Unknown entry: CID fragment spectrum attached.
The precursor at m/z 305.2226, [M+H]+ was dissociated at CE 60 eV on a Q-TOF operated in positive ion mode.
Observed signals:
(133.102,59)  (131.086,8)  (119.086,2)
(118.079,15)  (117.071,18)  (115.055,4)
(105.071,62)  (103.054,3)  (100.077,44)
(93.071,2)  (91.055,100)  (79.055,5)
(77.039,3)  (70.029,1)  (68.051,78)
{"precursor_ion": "C18H29N2O2+", "fragments": "105.071 C8H9+; 91.055 C7H7+; 68.051 C4H6N+", "formula": "C18H28N2O2", "smiles": "COC1CNC(C(=O)NC(C)Cc2ccc(C(C)C)cc2)C1"}
